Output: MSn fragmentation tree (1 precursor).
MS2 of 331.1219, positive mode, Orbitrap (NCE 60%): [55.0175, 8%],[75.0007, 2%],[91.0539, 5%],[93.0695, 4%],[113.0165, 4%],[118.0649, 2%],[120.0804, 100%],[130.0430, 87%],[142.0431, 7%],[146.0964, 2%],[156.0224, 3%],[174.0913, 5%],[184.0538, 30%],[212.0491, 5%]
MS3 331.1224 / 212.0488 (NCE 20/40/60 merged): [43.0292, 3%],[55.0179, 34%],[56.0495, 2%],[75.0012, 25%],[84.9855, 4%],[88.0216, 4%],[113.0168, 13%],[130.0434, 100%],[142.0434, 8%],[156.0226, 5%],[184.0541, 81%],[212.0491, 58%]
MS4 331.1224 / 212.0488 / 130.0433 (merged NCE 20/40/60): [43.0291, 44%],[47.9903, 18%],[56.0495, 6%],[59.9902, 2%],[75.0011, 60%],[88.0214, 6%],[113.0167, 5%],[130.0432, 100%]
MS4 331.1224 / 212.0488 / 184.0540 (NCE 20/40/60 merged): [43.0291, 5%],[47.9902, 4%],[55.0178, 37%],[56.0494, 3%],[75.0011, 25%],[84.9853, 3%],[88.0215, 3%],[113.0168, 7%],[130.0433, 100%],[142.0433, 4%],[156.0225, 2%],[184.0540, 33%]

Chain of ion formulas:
C16H19N4O2S+, minus C8H9N gives C8H10N3O2S+, minus C4H2O2 gives C4H8N3S+
C16H19N4O2S+, minus C8H9N gives C8H10N3O2S+, minus CO gives C7H10N3OS+
Q: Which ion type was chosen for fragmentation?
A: [M+H]+
Q: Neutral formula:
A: C16H18N4O2S
Q: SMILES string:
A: c1(NC(=O)C2CC(=O)N(c3cccc(C)c3)C2)nnc(CC)s1
Q: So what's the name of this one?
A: N-(5-ethyl-1,3,4-thiadiazol-2-yl)-1-(3-methylphenyl)-5-oxopyrrolidine-3-carboxamide
